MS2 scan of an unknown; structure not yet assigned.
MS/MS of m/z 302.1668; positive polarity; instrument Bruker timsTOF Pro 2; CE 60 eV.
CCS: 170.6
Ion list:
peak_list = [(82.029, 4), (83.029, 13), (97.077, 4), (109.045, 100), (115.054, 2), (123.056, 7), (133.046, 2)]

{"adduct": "[M+H]+", "formula": "C17H20FN3O", "smiles": "Cc1c(C(=O)NC(c2ccc(F)cc2)C2CCC2)cnn1C"}
